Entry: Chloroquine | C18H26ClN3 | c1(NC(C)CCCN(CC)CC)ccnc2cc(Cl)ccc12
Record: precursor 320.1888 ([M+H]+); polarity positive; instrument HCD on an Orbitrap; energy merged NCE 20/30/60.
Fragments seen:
dominant (>30%): m/z 86.0962,142.1589,179.0374,247.1001,320.1897
intermediate (5-30%): m/z 41.0385,69.0697,71.0489,74.0963,164.0263,191.0374,205.0535
